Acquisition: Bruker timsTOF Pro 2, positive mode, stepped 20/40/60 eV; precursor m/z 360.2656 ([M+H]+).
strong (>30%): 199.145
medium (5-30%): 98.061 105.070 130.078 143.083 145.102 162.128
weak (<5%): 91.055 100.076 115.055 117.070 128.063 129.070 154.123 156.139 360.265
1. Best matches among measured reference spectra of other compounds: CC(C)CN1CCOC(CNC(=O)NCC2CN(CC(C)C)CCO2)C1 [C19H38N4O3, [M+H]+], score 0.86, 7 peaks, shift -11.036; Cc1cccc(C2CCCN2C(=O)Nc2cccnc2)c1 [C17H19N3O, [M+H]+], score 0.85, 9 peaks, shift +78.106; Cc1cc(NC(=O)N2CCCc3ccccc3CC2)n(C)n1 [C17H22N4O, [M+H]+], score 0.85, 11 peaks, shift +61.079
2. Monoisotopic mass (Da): 359.2573
3. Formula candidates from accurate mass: C20H38ClNO2 (-2.2 ppm), C21H33N3O2 (+2.9 ppm), C16H31F2N7 (-7.2 ppm), C14H30FN9O (+7.2 ppm); 14 CHNOPSFCl formulas within 10 ppm
4. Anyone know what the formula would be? C21H33N3O2
5. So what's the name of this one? 3-[(4-methylphenyl)methyl]-N-{[4-(2-methylpropyl)morpholin-2-yl]methyl}azetidine-1-carboxamide
6. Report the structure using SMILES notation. c1cc(CC2CN(C(=O)NCC3CN(CC(C)C)CCO3)C2)ccc1C
